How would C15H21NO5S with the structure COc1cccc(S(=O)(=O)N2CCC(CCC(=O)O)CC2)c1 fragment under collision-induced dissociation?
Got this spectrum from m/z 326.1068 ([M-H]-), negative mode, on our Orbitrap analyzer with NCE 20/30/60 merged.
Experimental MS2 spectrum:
- medium (5-30%): 92.026 [C6H4O-], 107.037 [C6H5NO-], 170.999 [C6H5NO3S-], 171.012 [C7H7O3S-]
- large (above 30% of base peak): 186.022 [C7H8NO3S-], 294.080 [C14H16NO4S-], 312.091 [C14H18NO5S-], 326.106 [C15H20NO5S-]
